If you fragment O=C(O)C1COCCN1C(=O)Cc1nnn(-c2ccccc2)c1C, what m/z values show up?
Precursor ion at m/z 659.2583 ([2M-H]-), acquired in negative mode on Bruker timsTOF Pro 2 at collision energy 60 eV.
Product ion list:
86.0606 4% C4H8NO-; 130.0502 100% C5H8NO3-; 142.0652 17%; 144.0813 27%; 170.0615 8%; 188.0720 27%; 216.0791 6%; 239.1205 5%
CCS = 240.9
